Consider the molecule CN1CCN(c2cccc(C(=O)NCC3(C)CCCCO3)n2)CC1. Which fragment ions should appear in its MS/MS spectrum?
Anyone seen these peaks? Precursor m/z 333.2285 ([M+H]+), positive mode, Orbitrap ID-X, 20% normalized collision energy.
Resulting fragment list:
**big peaks [>30%]** 333.2284
**mid-size peaks [5-30%]** 221.1398, 113.0960
**small peaks [<5%]** 276.1710, 176.1183
